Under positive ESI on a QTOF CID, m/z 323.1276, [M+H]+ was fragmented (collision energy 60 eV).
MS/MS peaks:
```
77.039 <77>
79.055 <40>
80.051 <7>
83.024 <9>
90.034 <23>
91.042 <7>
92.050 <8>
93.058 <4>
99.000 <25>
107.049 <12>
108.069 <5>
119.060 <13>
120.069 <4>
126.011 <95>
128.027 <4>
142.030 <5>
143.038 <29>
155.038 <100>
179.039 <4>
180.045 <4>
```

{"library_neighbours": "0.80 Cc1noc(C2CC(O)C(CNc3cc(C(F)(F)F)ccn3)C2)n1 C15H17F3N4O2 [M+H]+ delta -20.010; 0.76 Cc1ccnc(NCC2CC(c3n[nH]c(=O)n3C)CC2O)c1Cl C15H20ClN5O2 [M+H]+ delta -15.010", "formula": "C15H19ClN4O2", "fragments": "155.038 C7H8ClN2+, 143.038 C6H8ClN2+, 126.011 C6H5ClN+, 79.055 C6H7+, 77.039 C6H5+", "name": "(1R,2R,4S)-2-{[(3-chloro-4-methylpyridin-2-yl)amino]methyl}-4-(3-methyl-1,2,4-oxadiazol-5-yl)cyclopentan-1-ol", "smiles": "Cc1noc(C2CC(O)C(CNc3nccc(C)c3Cl)C2)n1"}
